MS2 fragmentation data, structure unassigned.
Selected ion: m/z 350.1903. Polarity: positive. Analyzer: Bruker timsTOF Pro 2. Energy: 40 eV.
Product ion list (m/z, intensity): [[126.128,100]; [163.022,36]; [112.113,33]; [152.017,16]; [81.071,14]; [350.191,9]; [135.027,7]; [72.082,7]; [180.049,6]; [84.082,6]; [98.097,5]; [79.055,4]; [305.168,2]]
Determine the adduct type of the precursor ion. [M+H]+. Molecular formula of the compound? C18H27N3O2S. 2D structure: CCN1CCCCC1CNC(=O)c1ccccc1SC(C)C(N)=O.
